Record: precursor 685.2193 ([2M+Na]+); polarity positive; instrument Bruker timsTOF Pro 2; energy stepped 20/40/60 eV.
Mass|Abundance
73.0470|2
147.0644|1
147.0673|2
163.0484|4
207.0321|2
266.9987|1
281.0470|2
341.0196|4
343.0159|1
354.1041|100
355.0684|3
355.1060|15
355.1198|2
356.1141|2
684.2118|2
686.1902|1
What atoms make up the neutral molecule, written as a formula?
C14H16F3N3O3
Molecular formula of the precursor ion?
C28H32F6N6NaO6+
Top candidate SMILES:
CN1CC(NC(=O)NCc2cc(F)ccc2OC(F)F)CC1=O
